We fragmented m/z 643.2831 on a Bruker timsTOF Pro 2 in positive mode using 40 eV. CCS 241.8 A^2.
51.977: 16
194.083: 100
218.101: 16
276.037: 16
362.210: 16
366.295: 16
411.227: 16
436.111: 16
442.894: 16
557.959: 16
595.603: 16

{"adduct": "[2M+H]+", "formula": "C20H19NO3", "groups": "carboxylic acid, amide, benzene ring, pyrrolidine", "smiles": "O=C(O)c1ccc(CCC(=O)N2C3CCC2c2ccccc23)cc1"}
